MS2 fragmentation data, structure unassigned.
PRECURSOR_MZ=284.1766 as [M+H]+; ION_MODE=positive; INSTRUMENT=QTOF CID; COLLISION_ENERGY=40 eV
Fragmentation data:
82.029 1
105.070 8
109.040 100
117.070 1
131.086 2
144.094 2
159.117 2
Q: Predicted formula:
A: C17H21N3O
Q: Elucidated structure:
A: Cc1ccc(C2CCN(C(=O)c3cnn(C)c3)CC2)cc1
